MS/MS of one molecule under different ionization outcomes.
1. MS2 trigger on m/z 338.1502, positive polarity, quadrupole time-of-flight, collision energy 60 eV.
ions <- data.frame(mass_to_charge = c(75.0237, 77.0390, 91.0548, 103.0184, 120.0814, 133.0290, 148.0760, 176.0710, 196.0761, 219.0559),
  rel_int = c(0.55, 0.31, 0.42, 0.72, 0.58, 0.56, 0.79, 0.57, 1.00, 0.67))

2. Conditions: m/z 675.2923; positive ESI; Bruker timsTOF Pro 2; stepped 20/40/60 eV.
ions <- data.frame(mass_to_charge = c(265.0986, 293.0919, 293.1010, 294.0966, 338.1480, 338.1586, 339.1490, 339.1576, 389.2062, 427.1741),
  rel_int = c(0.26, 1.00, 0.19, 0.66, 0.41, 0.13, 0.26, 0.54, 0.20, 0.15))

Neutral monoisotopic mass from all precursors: 337.1429 from 338.1502 as [M+H]+, 337.1425 from 675.2923 as [2M+H]+.
Formula:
C19H19N3O3
What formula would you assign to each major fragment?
from the [2M+H]+ precursor, 338.1480 C19H20N3O3+, 293.0919 C17H13N2O3+, 265.0986 C16H13N2O2+
Identify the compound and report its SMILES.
CN(C)C(=O)c1cccc(C(=O)Nc2ccc3c(c2)NC(=O)CC3)c1
